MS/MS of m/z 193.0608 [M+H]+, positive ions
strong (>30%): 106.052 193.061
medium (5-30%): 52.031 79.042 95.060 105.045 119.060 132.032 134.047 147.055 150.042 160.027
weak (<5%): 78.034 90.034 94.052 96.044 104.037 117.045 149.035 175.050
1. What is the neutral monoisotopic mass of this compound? 192.0535
2. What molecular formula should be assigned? C9H8N2O3
3. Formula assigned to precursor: C9H9N2O3+
4. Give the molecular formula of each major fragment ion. 147.055 C8H7N2O+, 134.047 C7H6N2O+, 132.032 C7H4N2O+, 119.060 C7H7N2+, 106.052 C6H6N2+
5. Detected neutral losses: CH2O2 (formic acid (or H2O + CO)) to 147.055
6. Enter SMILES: COc1ccn2ccnc2c1C(=O)O
7. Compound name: 7-METHOXYIMIDAZO[1,2-A]PYRIDINE-8-CARBOXYLIC ACID
8. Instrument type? Orbitrap ID-X, MSn scans merged into one pseudo-MS2
9. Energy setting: NCE 20/40/45/60 merged
